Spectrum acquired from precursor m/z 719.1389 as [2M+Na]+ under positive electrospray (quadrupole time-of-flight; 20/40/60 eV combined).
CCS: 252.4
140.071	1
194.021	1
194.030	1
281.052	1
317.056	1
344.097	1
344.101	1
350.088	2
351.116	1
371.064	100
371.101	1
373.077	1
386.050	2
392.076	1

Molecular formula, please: C14H15F3N2O3S. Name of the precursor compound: 5-(methoxymethyl)-N-{1-[4-(trifluoromethyl)-1,3-thiazol-2-yl]propyl}furan-2-carboxamide. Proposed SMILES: c1(C(CC)NC(=O)c2ccc(COC)o2)nc(C(F)(F)F)cs1.
